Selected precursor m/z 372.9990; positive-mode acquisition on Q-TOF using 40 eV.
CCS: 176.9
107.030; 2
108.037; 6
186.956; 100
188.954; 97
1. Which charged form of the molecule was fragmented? [M+H]+
2. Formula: C17H10BrFN2O2
3. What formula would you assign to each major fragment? 186.956 C7H5BrF+, 108.037 C7H5F+
4. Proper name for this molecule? 5-[(4-bromo-2-fluorophenyl)methyl]-8-oxa-3,5-diazatricyclo[7.4.0.0,2,7]trideca-1(9),2(7),3,10,12-pentaen-6-one
5. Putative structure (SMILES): O=c1c2oc3ccccc3c2ncn1Cc1ccc(Br)cc1F
